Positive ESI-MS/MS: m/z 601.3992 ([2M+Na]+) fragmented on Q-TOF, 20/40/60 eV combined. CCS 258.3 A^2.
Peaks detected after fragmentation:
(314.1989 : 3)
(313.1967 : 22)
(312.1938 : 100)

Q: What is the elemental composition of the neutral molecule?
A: C18H27NO2
